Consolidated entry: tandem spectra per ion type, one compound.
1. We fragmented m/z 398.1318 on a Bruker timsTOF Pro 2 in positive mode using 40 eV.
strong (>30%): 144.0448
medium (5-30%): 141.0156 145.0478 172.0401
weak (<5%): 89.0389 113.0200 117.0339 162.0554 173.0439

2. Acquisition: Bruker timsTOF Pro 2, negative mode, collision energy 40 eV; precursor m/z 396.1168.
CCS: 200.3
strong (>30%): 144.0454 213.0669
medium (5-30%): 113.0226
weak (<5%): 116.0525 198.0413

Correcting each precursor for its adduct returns 397.1245 from 398.1318 as [M+H]+; 397.1241 from 396.1168 as [M-H]-.
Anyone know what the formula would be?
C21H17F2N3O3
Top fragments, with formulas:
from the [M-H]- precursor, 213.0669 C12H9N2O2-, 144.0454 C9H6NO-, 113.0226 C6H3F2-
Annotation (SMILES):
N1(C(=O)c2cc3ccccc3c(=O)[nH]2)CCN(C(=O)c2ccc(F)c(F)c2)CC1
